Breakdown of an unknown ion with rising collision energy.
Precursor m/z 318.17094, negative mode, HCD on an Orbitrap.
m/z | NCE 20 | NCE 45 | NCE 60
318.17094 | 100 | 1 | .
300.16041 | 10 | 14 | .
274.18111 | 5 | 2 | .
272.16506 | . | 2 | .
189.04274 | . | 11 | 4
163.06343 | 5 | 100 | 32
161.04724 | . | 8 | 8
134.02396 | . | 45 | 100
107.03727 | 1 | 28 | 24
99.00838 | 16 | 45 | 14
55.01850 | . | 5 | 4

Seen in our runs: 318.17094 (C18H24NO4-) tops the low-energy scan, 134.02396 (C7H4NO2-) tops the high-energy scan.
So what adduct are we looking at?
[M-H]-
Product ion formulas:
300.16041 C18H22NO3-, 189.04274 C10H7NO3-, 163.06343 C9H9NO2-, 134.02396 C7H4NO2-, 107.03727 C6H5NO-, 99.00838 C4H3O3-
Molecular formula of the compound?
C18H25NO4
Structure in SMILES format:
O=C(O)CCC(=O)Nc1ccc(OCCC2CCCCC2)cc1
